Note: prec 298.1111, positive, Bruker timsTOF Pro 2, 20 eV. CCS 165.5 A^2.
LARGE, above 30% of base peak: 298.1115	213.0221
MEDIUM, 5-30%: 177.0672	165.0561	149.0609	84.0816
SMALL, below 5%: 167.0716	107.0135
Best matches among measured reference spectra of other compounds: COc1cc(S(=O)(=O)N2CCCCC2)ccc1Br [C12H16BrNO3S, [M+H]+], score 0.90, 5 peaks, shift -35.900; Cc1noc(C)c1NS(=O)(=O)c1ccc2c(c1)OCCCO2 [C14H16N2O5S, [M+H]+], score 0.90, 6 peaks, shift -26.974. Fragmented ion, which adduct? [M+H]+. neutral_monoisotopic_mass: 297.1035. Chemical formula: C14H19NO4S. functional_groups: sulfonamide; benzene ring; piperidine. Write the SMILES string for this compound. O=S(=O)(c1ccc2c(c1)OCCCO2)N1CCCCC1.
